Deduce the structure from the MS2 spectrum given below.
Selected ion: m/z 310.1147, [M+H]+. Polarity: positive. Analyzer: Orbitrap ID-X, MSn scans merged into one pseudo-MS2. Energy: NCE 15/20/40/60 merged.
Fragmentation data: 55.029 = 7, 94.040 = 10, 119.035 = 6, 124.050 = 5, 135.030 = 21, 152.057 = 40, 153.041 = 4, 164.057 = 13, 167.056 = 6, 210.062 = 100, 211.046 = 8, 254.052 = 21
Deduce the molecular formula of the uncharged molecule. C12H15N5O5. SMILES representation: CC(C)(C)OC(=O)Nc1nc(=O)c2ncn(CC(=O)O)c2[nH]1.
